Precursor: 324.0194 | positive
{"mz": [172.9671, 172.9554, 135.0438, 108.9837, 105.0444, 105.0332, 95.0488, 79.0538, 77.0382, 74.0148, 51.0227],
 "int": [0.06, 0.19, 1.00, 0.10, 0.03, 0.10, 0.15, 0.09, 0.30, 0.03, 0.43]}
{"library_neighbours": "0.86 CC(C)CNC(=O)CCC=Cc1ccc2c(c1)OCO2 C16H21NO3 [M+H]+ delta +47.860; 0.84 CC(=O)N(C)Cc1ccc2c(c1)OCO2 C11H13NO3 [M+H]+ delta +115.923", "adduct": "[M+H]+", "formula": "C15H11Cl2NO3", "fragments": "172.9554 C7H3Cl2O+; 135.0438 C8H7O2+; 77.0382 C6H5+", "rdbe": "10", "smiles": "O=C(NCc1ccc2c(c1)OCO2)c1c(Cl)cccc1Cl", "name": "Alda-1", "instrument": "Orbitrap ID-X, MSn scans merged into one pseudo-MS2", "collision_energy": "merged NCE 15/20/40/60"}
